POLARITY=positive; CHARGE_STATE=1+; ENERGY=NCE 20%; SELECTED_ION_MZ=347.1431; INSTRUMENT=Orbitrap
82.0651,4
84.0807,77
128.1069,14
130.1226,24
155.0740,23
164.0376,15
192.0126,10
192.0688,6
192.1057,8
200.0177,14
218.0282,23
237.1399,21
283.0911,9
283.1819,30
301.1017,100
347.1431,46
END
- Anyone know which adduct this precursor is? [M+H]+
- How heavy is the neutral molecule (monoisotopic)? 346.1363
- Assign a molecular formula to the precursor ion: C15H24FN2O4S+
- Which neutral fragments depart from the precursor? C2H6O (ethanol) to 301.1017
- Peaks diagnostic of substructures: 84.0807 = tetrahydropyridinium (piperidine type)
- Best-fit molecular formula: C15H23FN2O4S
- Which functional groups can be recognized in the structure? alcohol, aniline nitrogen, sulfonamide, benzene ring, piperidine, aryl fluoride
- Give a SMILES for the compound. CCOC1CCCN(S(=O)(=O)c2cc(F)ccc2NCCO)C1
